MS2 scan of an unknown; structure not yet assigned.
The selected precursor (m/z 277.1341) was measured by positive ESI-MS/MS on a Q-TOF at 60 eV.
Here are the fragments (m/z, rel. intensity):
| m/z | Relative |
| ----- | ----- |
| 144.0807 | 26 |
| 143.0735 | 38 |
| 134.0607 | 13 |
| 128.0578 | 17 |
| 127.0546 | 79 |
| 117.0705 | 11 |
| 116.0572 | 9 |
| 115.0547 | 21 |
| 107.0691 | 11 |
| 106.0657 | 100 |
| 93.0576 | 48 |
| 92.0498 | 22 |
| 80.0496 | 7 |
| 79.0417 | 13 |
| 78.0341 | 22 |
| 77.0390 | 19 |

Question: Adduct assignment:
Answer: [M+H]+
Question: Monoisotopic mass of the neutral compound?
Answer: 276.1263
Question: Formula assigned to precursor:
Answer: C18H17N2O+
Question: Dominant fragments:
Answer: 144.0807 C10H10N+, 143.0735 C10H9N+, 127.0546 C10H7+, 106.0657 C7H8N+, 93.0576 C6H7N+, 92.0498 C6H6N+, 78.0341 C5H4N+, 77.0390 C6H5+
Question: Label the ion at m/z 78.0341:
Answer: C5H4N+
Question: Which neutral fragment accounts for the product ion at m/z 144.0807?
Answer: C8H7NO
Question: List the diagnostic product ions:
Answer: 77.0390 = phenyl
Question: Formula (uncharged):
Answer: C18H16N2O
Question: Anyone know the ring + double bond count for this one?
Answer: 12
Question: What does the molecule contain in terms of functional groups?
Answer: amide; benzene ring; pyridine
Question: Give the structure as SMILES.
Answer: O=C(CCc1cccnc1)Nc1cccc2ccccc12
